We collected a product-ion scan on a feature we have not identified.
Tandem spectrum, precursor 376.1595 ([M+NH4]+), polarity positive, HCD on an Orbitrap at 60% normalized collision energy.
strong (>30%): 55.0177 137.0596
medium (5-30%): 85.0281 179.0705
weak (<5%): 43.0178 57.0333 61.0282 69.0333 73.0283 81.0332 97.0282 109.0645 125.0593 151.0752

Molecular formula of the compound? C16H22O9
Class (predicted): Organic oxygen compounds > Organooxygen compounds > Carbohydrates and carbohydrate conjugates
Structure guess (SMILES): COc1ccc(CCC(=O)O)c(OC2OC(CO)C(O)C(O)C2O)c1
